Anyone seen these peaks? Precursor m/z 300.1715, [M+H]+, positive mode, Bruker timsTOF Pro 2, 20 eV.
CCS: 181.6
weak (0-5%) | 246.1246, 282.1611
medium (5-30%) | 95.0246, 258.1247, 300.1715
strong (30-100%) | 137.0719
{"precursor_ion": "C17H22N3O2+", "formula": "C17H21N3O2", "groups": "amide; benzene ring; pyrazole", "smiles": "O=C(Nc1ccc(OCC2CC2)cc1)c1ccn(C(C)C)n1", "name": "N-[4-(cyclopropylmethoxy)phenyl]-1-(propan-2-yl)-1H-pyrazole-3-carboxamide"}
